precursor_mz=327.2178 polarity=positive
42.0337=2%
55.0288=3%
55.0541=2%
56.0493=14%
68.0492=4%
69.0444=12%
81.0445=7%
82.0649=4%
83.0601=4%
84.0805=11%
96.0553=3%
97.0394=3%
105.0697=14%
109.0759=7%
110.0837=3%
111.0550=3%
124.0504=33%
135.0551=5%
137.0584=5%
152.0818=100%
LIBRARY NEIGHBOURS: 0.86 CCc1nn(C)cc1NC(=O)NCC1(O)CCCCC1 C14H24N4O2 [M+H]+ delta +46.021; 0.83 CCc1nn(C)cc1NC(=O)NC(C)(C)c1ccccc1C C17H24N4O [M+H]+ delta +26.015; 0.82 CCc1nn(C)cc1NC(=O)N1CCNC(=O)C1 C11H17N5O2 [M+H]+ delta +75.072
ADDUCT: [M+H]+
CANDIDATE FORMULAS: C19H26N4O (-0.4 ppm), C9H24F2N10O (+0.8 ppm), C11H28ClFN8 (-1.3 ppm); 11 CHNOPSFCl formulas within 5 ppm
FORMULA: C19H26N4O
GROUPS: urea; benzene ring; piperidine; pyrazole
SMILES: CCc1nn(C)cc1NC(=O)N1CCC(c2ccccc2C)CC1
INSTRUMENT: Orbitrap ID-X
COLLISION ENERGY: NCE 60
